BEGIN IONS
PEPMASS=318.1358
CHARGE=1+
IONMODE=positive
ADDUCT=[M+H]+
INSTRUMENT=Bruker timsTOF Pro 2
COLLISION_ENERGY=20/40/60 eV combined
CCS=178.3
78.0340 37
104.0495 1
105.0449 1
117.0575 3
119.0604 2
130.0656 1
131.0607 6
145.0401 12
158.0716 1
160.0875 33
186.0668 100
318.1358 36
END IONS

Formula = C18H15N5O
Smiles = Cc1c(C(=O)Nc2cccc3[nH]ccc23)cnn1-c1ccccn1
